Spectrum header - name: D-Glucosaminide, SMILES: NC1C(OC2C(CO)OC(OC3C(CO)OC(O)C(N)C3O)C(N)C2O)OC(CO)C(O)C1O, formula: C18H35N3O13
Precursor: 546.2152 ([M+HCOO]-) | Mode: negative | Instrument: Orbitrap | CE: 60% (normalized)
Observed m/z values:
44.998	37	CHO2-
59.013	100	C2H3O2-
98.024	62	C4H4NO2-
100.040	76	C4H6NO2-
101.024	65	C4H5O3-
112.040	51	C5H6NO2-
202.071	58	C8H12NO5-
